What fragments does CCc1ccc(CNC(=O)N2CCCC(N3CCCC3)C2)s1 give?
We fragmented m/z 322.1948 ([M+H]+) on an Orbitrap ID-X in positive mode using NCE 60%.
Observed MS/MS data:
big peaks [>30%]	84.0804 125.0416
mid-size peaks [5-30%]	56.0493 91.0539 97.0103 112.0754
small peaks [<5%]	55.0540 58.9948 79.0539 81.0696 92.0618 110.0182 127.0862 153.1383 181.1333
